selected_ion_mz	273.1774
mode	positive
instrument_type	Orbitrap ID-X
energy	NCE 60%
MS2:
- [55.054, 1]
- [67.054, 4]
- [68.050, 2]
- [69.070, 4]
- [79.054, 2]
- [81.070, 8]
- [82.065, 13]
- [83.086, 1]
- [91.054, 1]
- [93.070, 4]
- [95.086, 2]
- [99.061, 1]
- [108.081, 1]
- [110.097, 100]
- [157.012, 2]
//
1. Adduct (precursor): [M+H]+
2. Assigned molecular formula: C14H22F2N2O
3. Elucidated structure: CC1(CNC(=O)C23CCCC2NCC3)CC(F)(F)C1
